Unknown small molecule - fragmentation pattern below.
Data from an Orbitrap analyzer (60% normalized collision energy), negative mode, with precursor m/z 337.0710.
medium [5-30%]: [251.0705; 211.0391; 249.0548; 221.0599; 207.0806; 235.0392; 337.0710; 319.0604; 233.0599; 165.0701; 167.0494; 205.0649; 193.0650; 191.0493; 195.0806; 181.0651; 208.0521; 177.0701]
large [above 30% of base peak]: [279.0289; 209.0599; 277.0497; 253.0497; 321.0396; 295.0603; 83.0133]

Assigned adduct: [M-H]-. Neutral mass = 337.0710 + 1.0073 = 338.0783 Da.
Accurate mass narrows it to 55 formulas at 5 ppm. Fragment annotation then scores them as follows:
C11H15F5O6 -1.8 ppm, 94%
C8H18F3N4O3PS -1.9 ppm, 100%
C19H14O6 -2.3 ppm, 100%
C10H16FN4O6P -2.6 ppm, 100%
C11H16ClFN4O5 -3.1 ppm, 97%
Candidate C19H14O6 preferred (-2.3 ppm, RDBE 13); candidates such as C10H16FN4O6P achieve the same coverage only with more heteroatom kinds.
Working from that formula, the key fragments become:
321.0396 C18H9O6-, loss of CH4
295.0603 C17H11O5-, loss of C2H2O
279.0289 C16H7O5-, loss of C3H6O
277.0497 C17H9O4-, loss of C2H4O2
253.0497 C15H9O4-, loss of C4H4O2
251.0705 C16H11O3-, loss of C3H2O3
249.0548 C16H9O3-, loss of C3H4O3
211.0391 C13H7O3-, loss of C6H6O3
209.0599 C14H9O2-, loss of C5H4O4
Fragmentation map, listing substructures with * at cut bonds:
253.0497 *c1c(O)c(*)c2oc(=O)cc(-c3ccccc3)c2c1O
Identity: 6,8-diacetyl-5,7-dihydroxy-4-phenyl-2H-chromen-2-one, C19H14O6, structure CC(=O)c1c(O)c(C(C)=O)c2oc(=O)cc(-c3ccccc3)c2c1O.
Classification: Phenylpropanoids and polyketides > Neoflavonoids > Neoflavones
